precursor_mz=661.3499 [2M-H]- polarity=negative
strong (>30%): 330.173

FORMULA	C19H25NO4
FRAGMENTS	330.173 C19H24NO4-
INSTRUMENT	Bruker timsTOF Pro 2
COLLISION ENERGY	20/40/60 eV combined
CCS	270.2
